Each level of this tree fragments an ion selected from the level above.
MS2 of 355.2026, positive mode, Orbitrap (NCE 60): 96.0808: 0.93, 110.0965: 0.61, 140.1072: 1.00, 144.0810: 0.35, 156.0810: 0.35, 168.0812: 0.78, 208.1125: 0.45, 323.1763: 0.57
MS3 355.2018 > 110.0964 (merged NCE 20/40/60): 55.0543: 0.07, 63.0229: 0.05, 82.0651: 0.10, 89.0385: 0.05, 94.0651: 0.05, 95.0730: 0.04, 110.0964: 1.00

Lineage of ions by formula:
C21H27N2O3+ -(C14H15NO3)-> C7H12N+
1. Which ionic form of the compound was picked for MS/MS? [M+H]+
2. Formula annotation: C21H26N2O3
3. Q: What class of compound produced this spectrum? Aspidospermatan-type alkaloids
4. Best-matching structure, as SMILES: COC(=O)C1=C2Nc3ccccc3C23CCN2CCCC(C(C)O)(C1)C23
5. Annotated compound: Minovincinine
6. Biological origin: Vinca minor, Catharanthus trichophyllus, Amsonia elliptica, Vinca erecta and others
